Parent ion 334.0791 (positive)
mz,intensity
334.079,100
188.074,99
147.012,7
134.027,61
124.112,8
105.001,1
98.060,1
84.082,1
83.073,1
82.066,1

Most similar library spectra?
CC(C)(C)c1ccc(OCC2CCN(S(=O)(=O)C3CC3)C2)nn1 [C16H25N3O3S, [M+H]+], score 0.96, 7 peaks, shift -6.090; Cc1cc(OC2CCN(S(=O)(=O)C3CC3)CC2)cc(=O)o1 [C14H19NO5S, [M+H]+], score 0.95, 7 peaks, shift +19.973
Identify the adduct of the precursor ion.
[M+H]+
Formulas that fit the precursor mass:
C13H17ClFN3O2S (+1.3 ppm), C8H18Cl2FN7S (+3.8 ppm), C14H9F6N3 (+5.3 ppm), C13H12ClN7O2 (-6.8 ppm), C10H17F2NO7S (+7.3 ppm); 79 CHNOPSFCl formulas within 10 ppm
What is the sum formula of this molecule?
C13H17ClFN3O2S
Assign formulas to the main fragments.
188.074 C8H14NO2S+, 147.012 C5H5ClFN2+, 134.027 C4H8NO2S+
Molecular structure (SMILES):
O=S(=O)(C1CC1)N1CCC(Nc2ncc(Cl)cc2F)CC1
Instrument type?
Bruker timsTOF Pro 2
CE:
20 eV
CCS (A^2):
169.3
